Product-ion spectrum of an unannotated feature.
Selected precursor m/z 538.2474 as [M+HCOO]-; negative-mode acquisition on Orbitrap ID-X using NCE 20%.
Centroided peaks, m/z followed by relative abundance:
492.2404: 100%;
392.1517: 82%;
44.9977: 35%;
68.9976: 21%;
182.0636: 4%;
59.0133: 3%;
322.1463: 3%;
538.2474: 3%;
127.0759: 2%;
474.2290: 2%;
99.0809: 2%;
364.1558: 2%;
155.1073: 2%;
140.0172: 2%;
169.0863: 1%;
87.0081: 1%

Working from [M+HCOO]-: M = 538.2474 - 44.9982 = 493.2492 Da.
For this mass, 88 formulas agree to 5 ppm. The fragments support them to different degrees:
C16H37F2N7O6S -0.4 ppm, 99%
C18H35N7O9 -0.9 ppm, 99%
C26H39NO6S -1.2 ppm, 100%
C27H40FNO2S2 +1.5 ppm, 100%
Result: C26H39NO6S (-1.2 ppm, RDBE 8). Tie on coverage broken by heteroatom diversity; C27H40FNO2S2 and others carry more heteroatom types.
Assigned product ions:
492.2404 C26H38NO6S-, loss of formic acid from the adduct (CH2O2)
59.0133 C2H3O2-, loss of C25H37NO6S; acetate or sugar cross-ring ion
Based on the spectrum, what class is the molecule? Phenylpropanoids and polyketides > Macrolides and analogues > Epothilones and analogues
Compound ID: Epothilone A; molecular formula C26H39NO6S; SMILES CC(=Cc1csc(C)n1)C1CC2OC2CCCC(C)C(O)C(C)C(=O)C(C)(C)C(O)CC(=O)O1
